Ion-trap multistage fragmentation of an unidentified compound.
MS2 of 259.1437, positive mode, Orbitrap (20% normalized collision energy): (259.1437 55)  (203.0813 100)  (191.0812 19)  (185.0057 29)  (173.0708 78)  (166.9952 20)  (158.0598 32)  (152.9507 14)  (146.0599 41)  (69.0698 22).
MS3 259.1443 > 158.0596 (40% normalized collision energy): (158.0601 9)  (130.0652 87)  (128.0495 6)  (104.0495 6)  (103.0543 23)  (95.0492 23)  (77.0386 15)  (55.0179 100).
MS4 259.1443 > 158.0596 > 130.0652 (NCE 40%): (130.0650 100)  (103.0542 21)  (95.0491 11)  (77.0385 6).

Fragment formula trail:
C15H19N2O2+ -(C5H11NO)-> C10H8NO+ -(CO)-> C9H8N+
Adduct: [M+H]+. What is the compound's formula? C15H18N2O2. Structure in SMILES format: C=C(C)CCNC(=O)C1CC(c2ccccc2)=NO1.
